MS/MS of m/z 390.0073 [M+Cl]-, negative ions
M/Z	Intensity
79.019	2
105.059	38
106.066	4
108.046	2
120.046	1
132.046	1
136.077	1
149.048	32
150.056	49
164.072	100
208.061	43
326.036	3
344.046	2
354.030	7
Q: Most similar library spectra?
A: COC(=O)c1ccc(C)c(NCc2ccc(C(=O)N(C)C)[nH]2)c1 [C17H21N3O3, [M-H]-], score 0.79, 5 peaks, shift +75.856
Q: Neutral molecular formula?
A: C16H15Cl2NO4
Q: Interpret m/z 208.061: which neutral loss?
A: C6H5Cl3
Q: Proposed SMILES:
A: COC(=O)C1=C(C)NC(C)=C(C(=O)O)C1c1cccc(Cl)c1Cl
Q: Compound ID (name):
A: 4-(2,3-Dichlorophenyl)-5-(methoxycarbonyl)-2,6-dimethyl-1,4-dihydropyridine-3-carboxylic acid
Q: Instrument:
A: Orbitrap ID-X, MSn scans merged into one pseudo-MS2
Q: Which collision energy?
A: NCE 15/20/40/60 merged
